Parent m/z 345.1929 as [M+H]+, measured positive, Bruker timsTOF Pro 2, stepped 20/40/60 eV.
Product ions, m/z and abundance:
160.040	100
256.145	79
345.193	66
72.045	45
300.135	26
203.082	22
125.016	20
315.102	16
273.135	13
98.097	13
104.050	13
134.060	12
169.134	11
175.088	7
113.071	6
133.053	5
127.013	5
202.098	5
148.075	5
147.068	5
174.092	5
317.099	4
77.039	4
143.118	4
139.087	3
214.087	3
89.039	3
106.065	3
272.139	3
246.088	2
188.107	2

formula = C18H24N4O3
fragments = 256.145 C15H18N3O+, 160.040 C9H6NO2+, 72.045 C3H6NO+
smiles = Cc1ccc2oc(C(=O)N3CCN(C(=O)N(C)C)CC3(C)C)cc2n1
